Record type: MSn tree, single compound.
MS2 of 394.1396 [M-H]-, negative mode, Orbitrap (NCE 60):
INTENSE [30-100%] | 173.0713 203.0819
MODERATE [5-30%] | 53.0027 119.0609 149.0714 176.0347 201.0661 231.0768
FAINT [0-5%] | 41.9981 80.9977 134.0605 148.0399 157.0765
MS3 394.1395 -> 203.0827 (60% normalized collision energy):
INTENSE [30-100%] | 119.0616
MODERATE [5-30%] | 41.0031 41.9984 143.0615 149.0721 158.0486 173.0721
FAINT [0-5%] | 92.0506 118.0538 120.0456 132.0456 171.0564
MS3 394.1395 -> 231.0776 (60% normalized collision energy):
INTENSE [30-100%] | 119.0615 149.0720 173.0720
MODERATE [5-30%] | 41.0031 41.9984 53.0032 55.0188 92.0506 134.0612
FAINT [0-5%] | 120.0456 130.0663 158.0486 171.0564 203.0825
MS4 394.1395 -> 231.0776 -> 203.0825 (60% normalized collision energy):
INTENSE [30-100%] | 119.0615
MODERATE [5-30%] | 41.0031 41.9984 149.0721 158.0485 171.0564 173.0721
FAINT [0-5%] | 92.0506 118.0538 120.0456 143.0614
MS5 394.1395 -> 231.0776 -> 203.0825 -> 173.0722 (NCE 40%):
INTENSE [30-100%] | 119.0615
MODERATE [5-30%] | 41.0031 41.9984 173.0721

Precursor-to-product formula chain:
C21H20N3O5- -(C10H9NO3)-> C11H11N2O2-
C21H20N3O5- -(C9H9NO2)-> C12H11N2O3- -(CO)-> C11H11N2O2- -(CH2O)-> C10H9N2O-
FORMULA: C21H21N3O5
SMILES: O=C(Nc1cnc2c(c1)COCC2)C1CC(=O)N(c2ccc3c(c2)OCCO3)C1
